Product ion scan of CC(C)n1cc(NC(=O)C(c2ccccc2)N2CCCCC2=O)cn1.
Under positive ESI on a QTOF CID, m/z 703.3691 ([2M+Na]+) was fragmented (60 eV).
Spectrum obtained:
363.1794	100	C19H24N4NaO2+
188.1065	6	C12H14NO+
Collision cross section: 266.0
